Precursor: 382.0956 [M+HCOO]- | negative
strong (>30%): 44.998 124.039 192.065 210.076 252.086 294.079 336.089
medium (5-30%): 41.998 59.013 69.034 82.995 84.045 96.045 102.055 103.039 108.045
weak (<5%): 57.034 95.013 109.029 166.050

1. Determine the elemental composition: C16H19NO5S
2. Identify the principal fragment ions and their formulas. 336.089 C16H18NO5S-; 210.076 C10H12NO4-; 192.065 C10H10NO3-; 124.039 C6H6NO2-; 44.998 CHO2-
3. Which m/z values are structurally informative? 59.013 = acetate or sugar cross-ring ion; 41.998 = cyanate
4. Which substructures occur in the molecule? ester, amide, alcohol, furan, thiophene
5. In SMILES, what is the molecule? CC(=O)OC(C)(C)C(=O)NCC(O)(c1ccco1)c1cccs1
6. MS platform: Orbitrap ID-X
7. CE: stepped or merged NCE 15/20/60
